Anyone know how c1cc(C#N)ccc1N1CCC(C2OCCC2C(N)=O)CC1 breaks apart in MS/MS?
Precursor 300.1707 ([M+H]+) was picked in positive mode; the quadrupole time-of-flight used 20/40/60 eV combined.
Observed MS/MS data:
m/z (Th)	RA
77.0398	3
91.0550	4
102.0350	6
104.0503	6
129.0458	5
131.0613	52
152.1077	8
153.0917	3
157.0770	4
170.1179	12
183.0926	3
197.1079	5
255.1488	4
265.1338	3
283.1446	42
300.1708	100
CCS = 173.0
